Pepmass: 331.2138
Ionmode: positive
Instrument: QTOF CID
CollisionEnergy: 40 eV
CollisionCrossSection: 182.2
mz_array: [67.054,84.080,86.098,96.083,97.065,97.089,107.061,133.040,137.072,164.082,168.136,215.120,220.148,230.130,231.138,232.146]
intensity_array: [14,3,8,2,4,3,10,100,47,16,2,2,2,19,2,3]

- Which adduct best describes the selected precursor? [M+H]+
- Based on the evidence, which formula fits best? C18H26N4O2
- Rings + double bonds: 8
- Report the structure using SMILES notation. COC1CCN(C2CCCC2N(C)C(=O)c2ccc(C#N)n2C)C1
